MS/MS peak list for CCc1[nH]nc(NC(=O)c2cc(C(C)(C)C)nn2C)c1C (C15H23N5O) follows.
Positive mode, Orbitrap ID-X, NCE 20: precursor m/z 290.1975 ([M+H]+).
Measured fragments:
Abundant, over 30%: 290.198 [C15H24N5O+]
Less abundant, 5 to 30%: 139.123 [C8H15N2+], 234.135 [C11H16N5O+], 272.187 [C15H22N5+]
Low abundance, up to 5%: 83.060 [C4H7N2+], 152.082 [C7H10N3O+], 165.103 [C9H13N2O+]
